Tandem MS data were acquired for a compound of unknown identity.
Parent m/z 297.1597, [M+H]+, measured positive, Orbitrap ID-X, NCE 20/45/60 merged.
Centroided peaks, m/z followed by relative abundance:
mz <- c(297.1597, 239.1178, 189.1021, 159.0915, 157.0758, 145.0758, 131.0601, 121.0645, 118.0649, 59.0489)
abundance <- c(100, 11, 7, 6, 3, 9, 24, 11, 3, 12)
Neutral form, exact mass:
296.1525
Molecular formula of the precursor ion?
C18H21N2O2+
Fragment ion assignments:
239.1178 C15H15N2O+, 189.1021 C11H13N2O+, 159.0915 C10H11N2+, 157.0758 C10H9N2+, 145.0758 C9H9N2+, 131.0601 C8H7N2+, 121.0645 C8H9O+, 59.0489 C3H7O+
What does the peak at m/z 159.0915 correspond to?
C10H11N2+
Determine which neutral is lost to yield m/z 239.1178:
C3H6O
Diagnostic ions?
121.0645 = methoxybenzyl
What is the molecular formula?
C18H20N2O2
Anyone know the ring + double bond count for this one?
10
What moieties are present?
methoxy; benzene ring; imidazole
Inferred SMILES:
COCCn1c(Cc2ccc(OC)cc2)nc2ccccc21
